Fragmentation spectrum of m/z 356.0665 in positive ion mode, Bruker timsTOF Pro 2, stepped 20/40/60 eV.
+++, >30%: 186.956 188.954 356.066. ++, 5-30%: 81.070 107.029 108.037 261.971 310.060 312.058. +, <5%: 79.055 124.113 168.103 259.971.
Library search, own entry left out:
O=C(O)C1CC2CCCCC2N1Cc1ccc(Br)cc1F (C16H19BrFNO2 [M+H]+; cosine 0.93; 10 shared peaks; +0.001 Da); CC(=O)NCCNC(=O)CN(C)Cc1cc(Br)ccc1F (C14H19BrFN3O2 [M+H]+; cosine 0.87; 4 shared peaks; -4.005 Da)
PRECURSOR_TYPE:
[M+H]+
What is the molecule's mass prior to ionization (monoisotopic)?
355.0583
Provide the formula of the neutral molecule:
C16H19BrFNO2
Give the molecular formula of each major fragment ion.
310.060 C15H18BrFN+; 186.956 C7H5BrF+; 108.037 C7H5F+; 107.029 C7H4F+; 81.070 C6H9+
Proposed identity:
1-[(5-bromo-2-fluorophenyl)methyl]-octahydro-1H-indole-2-carboxylic acid
Deduced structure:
O=C(O)C1CC2CCCCC2N1Cc1cc(Br)ccc1F
